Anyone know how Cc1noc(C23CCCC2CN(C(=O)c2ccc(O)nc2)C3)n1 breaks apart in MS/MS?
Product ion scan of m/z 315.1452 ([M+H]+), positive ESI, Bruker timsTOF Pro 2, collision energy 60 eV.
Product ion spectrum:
strong (>30%): 122.024 94.029
medium (5-30%): 110.097 81.070 66.035
weak (<5%): 165.103 109.065 95.013 79.055 79.019
Collision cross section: 171.0
